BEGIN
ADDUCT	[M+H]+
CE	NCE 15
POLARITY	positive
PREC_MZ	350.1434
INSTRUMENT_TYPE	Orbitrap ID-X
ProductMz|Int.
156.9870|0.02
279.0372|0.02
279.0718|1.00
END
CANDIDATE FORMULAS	C20H25Cl2N (-0.8 ppm), C18H21ClFN3O (+1.2 ppm), C8H19ClF3N9O (+2.3 ppm); 32 CHNOPSFCl formulas within 5 ppm
FORMULA	C18H21ClFN3O
SMILES	Cn1cccc1C(CNC(=O)c1ccc(F)cc1Cl)N1CCCC1
